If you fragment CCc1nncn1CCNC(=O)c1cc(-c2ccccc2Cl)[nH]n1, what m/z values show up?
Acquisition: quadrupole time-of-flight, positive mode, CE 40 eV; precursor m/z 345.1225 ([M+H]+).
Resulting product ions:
121.0651|0.04, 124.1121|0.02, 149.0153|0.02
204.0329|1.00 <C10H7ClN3+>, 205.0169|0.54 <C10H6ClN2O+>, 248.0591|0.40 <C12H11ClN3O+>
